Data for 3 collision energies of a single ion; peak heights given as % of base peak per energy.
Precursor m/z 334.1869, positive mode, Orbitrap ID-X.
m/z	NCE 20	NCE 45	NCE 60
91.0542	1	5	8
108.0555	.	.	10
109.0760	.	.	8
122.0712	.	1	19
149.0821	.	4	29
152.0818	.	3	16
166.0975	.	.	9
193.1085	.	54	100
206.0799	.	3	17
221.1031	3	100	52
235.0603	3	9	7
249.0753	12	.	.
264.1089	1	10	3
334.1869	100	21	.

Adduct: [M+H]+
Formula: C16H23N5O3
Name: 8-(2-hydroxyethyl)-3-isopentyl-1,7-dimethyl-1H-imidazo[2,1-f]purine-2,4(3H,8H)-dione
Smiles: Cc1cn2c3c(=O)n(CCC(C)C)c(=O)n(C)c3nc2n1CCO
